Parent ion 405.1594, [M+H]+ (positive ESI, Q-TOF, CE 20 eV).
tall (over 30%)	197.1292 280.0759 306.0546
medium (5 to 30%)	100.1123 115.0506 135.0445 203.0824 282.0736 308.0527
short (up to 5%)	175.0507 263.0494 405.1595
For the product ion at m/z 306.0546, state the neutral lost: C6H13N. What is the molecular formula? C19H24N4O4S. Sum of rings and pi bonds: 10. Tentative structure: C1CCCCC1NC(=O)NC(=O)C(C)Sc1nnc(-c2ccc(OC)cc2)o1.
